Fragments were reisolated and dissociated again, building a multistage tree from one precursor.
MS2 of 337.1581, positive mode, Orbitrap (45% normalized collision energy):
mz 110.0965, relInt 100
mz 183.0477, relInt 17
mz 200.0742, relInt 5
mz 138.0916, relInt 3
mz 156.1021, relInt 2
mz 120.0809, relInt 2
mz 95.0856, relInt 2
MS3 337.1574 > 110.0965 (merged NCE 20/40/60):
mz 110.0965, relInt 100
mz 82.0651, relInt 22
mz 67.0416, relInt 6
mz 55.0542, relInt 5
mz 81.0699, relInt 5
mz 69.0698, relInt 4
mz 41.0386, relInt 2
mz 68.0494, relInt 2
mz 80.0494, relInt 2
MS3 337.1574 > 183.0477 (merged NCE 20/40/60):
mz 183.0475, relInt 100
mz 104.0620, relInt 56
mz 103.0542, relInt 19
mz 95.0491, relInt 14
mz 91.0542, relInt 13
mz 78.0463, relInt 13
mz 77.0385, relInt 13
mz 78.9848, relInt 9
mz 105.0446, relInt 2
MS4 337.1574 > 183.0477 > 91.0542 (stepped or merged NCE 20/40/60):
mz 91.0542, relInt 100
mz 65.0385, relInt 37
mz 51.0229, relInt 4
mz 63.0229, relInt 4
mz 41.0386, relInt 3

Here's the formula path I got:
C17H25N2O3S+ -(C10H13NO3S)-> C7H12N+
C17H25N2O3S+ -(C8H14N2O)-> C9H11O2S+ -(C2H4O2S)-> C7H7+
Ion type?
[M+H]+
Molecular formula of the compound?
C17H24N2O3S
Structure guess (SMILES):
CS(=O)(=O)c1ccccc1CCNC(=O)C12CCCC1NCC2
